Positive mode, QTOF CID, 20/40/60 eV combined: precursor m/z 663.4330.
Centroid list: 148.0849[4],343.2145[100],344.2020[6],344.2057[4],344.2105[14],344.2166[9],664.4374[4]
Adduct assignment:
[2M+Na]+
Exact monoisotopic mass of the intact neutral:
320.2212
Top-ranked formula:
C17H28N4O2
Elucidated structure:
CC(NC(=O)CC1CCCCC1)C(=O)NCCc1nccn1C
